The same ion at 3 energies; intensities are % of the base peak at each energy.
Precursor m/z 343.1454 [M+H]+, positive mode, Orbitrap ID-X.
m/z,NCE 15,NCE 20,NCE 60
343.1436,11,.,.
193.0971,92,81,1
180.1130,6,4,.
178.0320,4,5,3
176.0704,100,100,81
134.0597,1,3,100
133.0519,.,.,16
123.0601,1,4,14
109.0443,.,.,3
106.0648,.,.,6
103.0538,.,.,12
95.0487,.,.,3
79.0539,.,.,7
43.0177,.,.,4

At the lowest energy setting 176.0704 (C10H10NO2+) is the base peak; at the highest, 134.0597 (C8H8NO+) is.
What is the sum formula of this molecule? C19H19FN2O3. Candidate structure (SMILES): Cc1noc(C)c1-c1ccc(CNC(=O)CCc2ccccc2F)o1.
